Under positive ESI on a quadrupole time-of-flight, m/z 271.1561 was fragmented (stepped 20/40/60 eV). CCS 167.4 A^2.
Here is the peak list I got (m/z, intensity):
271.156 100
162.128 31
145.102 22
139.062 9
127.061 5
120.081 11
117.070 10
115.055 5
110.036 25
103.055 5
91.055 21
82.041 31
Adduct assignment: [M+H]+
Provide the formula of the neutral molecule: C15H18N4O
Translate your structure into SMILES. CC1CC(c2ccccc2)CN1C(=O)Cc1nc[nH]n1
